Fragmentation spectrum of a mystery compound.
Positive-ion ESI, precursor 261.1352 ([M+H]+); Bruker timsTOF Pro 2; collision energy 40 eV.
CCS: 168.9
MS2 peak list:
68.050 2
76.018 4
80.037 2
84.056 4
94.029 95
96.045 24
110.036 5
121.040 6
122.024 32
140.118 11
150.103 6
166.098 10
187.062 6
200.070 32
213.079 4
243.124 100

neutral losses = H2O (water) to 243.124
formula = C13H16N4O2
name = N-(3-butyl-1H-pyrazol-5-yl)-5-hydroxypyridine-3-carboxamide
smiles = CCCCc1cc(NC(=O)c2cncc(O)c2)[nH]n1
